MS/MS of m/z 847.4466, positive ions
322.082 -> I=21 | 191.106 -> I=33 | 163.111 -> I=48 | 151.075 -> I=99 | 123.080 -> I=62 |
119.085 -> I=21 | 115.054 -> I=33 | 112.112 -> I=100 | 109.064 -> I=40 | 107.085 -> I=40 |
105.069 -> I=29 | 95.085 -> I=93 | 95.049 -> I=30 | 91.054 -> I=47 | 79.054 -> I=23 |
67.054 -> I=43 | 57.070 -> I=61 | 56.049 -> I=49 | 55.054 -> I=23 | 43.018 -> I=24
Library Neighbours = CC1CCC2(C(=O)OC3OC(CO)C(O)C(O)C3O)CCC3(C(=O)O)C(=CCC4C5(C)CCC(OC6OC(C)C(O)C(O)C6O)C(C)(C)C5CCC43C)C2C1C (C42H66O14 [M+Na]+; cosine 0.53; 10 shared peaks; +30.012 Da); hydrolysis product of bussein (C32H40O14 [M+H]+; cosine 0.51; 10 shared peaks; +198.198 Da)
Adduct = [M+H]+
Formula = C46H62N4O11
Fragments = 112.112 C7H14N+, 107.085 C8H11+, 95.085 C7H11+, 79.054 C6H7+, 67.054 C5H7+, 57.070 C4H9+, 55.054 C4H7+, 43.018 C2H3O+
Diagnostic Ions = 57.070 = butyl cation
Class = Phenylpropanoids and polyketides / Macrolactams
Smiles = COC1C=COC2(C)Oc3c(C)c(O)c4c(c3C2=O)C2=NC3(CCN(CC(C)C)CC3)NC2=C(NC(=O)C(C)=CC=CC(C)C(O)C(C)C(O)C(C)C(OC(C)=O)C1C)C4=O
Name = Rifabutin
Instrument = Orbitrap ID-X, MSn scans merged into one pseudo-MS2
Collision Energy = stepped or merged NCE 20/30/40/60
